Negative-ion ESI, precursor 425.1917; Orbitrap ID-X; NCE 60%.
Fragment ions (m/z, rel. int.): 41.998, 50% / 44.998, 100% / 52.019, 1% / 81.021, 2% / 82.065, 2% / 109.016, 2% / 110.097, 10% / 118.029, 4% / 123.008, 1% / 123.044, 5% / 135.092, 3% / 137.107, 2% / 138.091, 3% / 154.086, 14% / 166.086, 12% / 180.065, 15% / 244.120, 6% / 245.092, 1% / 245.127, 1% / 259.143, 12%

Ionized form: [M+HCOO]-. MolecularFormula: C19H28N2O6. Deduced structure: COC(=O)C(CC(C)C)NC(=O)CCNC(=O)c1ccc(OC)c(OC)c1.
